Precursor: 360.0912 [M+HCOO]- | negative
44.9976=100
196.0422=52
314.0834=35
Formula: C17H17NO3S
Rdbe: 10
Smiles: CC(O)(CNC(=O)Cc1ccsc1)c1cc2ccccc2o1
Instrument: Orbitrap ID-X
Collision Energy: 15% (normalized)
